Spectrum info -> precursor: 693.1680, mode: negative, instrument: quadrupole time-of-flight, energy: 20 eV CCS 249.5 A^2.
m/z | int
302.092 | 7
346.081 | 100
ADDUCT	[2M-H]-
FORMULA	C17H12F3N3O2
FRAGMENTS	346.081 C17H11F3N3O2-
